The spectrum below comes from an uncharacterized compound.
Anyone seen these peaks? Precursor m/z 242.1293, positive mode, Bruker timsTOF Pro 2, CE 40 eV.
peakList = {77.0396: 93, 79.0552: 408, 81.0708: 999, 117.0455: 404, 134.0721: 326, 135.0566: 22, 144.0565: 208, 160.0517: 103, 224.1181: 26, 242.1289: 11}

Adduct [M+H]+ -> M = 242.1293 - 1.0073 = 241.1220 Da
formula_candidates=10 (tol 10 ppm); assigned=C14H15N3O; error=+2.1 ppm; rdbe=9
Fragment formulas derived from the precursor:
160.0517 C8H6N3O+, loss of C6H10
144.0565 C8H6N3+, loss of C6H10O
134.0721 C7H8N3+, loss of C7H8O
117.0455 C7H5N2+, loss of C7H11NO
81.0708 C6H9+, loss of C8H7N3O
79.0552 C6H7+, loss of C8H9N3O
77.0396 C6H5+, loss of C8H11N3O
Fragments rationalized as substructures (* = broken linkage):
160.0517 *C(=O)Nc1nccc2cc[nH]c12
134.0721 *Nc1nccc2cc[nH]c12
117.0455 *c1nccc2cc[nH]c12
81.0708 *C1(C)CC=CC1
Note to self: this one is C1C=CCC1(C)C(=O)Nc1nccc2cc[nH]c12, C14H15N3O.
